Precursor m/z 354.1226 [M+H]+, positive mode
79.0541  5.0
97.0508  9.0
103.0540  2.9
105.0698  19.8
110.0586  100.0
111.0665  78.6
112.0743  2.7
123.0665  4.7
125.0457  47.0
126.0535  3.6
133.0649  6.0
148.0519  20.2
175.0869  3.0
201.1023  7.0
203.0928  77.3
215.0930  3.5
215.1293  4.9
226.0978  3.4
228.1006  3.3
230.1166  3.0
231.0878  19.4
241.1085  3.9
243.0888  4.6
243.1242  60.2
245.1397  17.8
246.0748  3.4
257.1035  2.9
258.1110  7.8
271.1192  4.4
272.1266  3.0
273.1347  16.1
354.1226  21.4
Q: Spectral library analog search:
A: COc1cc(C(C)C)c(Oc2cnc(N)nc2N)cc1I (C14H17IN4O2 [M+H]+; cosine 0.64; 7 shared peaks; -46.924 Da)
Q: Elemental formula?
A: C14H19N5O4S
Q: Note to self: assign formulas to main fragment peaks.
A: 243.1242 C13H15N4O+, 203.0928 C10H11N4O+, 125.0457 C4H5N4O+, 111.0665 C4H7N4+, 110.0586 C4H6N4+
Q: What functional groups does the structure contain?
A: methoxy, sulfonamide, benzene ring, pyrimidine
Q: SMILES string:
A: COc1cc(C(C)C)c(Oc2cnc(N)nc2N)cc1S(N)(=O)=O
Q: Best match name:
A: Gefapixant
Q: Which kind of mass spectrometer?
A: Orbitrap ID-X
Q: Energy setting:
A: NCE 45%
